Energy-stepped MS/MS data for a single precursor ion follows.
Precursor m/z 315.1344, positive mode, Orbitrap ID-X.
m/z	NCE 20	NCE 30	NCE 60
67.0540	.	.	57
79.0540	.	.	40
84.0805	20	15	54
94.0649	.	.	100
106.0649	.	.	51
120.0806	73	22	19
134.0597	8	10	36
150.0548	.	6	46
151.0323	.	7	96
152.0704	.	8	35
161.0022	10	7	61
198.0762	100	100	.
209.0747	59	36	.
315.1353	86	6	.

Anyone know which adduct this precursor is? [M+H]+
Which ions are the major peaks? 152.0704 C8H10NO2+, 150.0548 C8H8NO2+, 134.0597 C8H8NO+, 120.0806 C8H10N+, 106.0649 C7H8N+, 94.0649 C6H8N+, 79.0540 C6H7+, 67.0540 C5H7+
Empirical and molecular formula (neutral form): C17H18N2O4
Assigned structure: O=C(Nc1ccc2c(c1)COC2)c1coc(C2CCOCC2)n1
